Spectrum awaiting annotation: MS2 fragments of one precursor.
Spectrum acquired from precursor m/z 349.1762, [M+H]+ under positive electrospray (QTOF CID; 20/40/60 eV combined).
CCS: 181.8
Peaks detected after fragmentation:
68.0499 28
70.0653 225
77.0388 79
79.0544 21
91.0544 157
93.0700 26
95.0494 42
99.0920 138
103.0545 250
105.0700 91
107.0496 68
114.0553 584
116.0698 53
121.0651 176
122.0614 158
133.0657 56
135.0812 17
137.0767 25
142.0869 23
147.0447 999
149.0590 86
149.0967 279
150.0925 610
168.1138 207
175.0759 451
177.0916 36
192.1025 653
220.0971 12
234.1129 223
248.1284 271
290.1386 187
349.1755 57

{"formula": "C18H24N2O5", "groups": "carboxylic acid; amide; benzene ring; pyrrolidine", "smiles": "C1CCN(C(=O)CC(NC(C)=O)c2ccccc2OCC)C1C(=O)O"}
